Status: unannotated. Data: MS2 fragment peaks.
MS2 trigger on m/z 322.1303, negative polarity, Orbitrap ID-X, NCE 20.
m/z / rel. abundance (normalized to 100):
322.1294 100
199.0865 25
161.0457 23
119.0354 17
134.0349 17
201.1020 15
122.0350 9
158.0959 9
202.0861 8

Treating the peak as [M-H]- leaves a neutral of 322.1303 + 1.0073 = 323.1376 Da.
Even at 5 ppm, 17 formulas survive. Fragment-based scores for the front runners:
C12H18ClN9 +0.6 ppm, 54%
C17H17N5O2 -2.0 ppm, 100%
C9H19ClFN9O -2.9 ppm, 53%
The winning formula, C17H17N5O2, shows a -2.0 ppm deviation and RDBE 12.
Working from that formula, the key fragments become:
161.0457 C7H5N4O-, loss of C10H11NO
158.0959 C11H12N-, loss of C6H4N4O2
122.0350 C5H4N3O-, loss of C12H12N2O
119.0354 C5H3N4-, loss of C12H13NO2
The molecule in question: N-[(3,4-DIMETHYLPHENYL)METHYL]-2-[5-(PYRAZIN-2-YL)-1,3,4-OXADIAZOL-2-YL]ACETAMIDE (C17H17N5O2), SMILES Cc1ccc(CNC(=O)Cc2nnc(-c3cnccn3)o2)cc1C.
